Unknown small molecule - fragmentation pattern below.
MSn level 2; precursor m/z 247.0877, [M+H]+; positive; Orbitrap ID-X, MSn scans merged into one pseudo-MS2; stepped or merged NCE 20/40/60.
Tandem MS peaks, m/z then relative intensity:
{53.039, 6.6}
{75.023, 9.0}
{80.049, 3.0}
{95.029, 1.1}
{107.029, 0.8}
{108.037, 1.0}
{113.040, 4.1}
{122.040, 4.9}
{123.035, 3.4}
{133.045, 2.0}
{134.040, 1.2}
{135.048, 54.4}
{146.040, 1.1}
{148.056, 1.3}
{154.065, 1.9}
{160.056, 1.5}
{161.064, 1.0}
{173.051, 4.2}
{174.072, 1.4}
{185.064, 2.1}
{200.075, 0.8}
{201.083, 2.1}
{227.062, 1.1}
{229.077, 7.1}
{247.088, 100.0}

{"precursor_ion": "C13H12FN2O2+", "formula": "C13H11FN2O2", "groups": "carboxylic acid; benzene ring; pyrazole; aryl fluoride", "smiles": "O=C(O)c1nn(-c2ccccc2F)c2c1CCC2"}
